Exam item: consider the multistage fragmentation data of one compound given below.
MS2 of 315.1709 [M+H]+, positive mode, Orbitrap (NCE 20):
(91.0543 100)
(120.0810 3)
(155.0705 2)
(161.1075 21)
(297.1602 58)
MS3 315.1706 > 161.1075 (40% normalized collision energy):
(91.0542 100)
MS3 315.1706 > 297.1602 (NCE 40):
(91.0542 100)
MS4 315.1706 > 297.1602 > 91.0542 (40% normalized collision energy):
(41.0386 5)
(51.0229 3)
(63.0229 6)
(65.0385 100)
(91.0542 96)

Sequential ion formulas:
C18H23N2O3+ -(C8H10O3)-> C10H13N2+
C18H23N2O3+ -(H2O)-> C18H21N2O2+ -(C11H14N2O2)-> C7H7+
Q: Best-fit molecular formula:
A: C18H22N2O3
Q: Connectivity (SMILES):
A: N#CCCN(Cc1ccccc1)C(=O)C1CCCCC1C(=O)O
